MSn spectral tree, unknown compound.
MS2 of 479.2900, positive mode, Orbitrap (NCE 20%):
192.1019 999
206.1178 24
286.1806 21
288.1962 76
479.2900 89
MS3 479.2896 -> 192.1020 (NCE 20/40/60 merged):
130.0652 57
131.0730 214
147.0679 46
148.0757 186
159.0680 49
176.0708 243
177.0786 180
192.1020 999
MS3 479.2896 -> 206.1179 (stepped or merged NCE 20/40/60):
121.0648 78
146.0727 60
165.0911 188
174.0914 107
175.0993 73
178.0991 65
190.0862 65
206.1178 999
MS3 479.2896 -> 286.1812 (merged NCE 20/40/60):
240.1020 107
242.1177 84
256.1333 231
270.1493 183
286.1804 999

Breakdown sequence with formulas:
C29H39N2O4+ -(C18H25NO2)-> C11H14NO2+
C29H39N2O4+ -(C17H23NO2)-> C12H16NO2+
C29H39N2O4+ -(C11H15NO2)-> C18H24NO2+
What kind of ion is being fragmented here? [M+H]+. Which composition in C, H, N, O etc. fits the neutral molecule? C29H38N2O4. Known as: Dehydroemetine. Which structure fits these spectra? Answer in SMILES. CCC1=C(CC2NCCc3cc(OC)c(OC)cc32)CC2c3cc(OC)c(OC)cc3CCN2C1.
